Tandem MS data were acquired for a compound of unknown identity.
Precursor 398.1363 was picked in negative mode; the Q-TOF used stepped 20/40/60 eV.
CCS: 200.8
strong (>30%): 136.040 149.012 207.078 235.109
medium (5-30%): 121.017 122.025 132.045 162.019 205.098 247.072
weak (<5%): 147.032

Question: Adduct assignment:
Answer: [M-H]-
Question: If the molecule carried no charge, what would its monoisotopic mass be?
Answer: 399.1430
Question: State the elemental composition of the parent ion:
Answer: C20H20N3O6-
Question: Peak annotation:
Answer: 235.109 C12H15N2O3-; 207.078 C10H11N2O3-; 149.012 C7H3NO3-; 136.040 C7H6NO2-; 121.017 C6H3NO2-
Question: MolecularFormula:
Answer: C20H21N3O6
Question: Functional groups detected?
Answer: amide; nitro; benzene ring
Question: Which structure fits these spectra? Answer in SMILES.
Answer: c1ccc(CC(=O)N(CC)CC(=O)Nc2ccc3c(c2)OCCO3)c([N+](=O)[O-])c1
Question: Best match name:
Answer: N-(2,3-dihydro-1,4-benzodioxin-6-yl)-2-[N-ethyl-2-(2-nitrophenyl)acetamido]acetamide
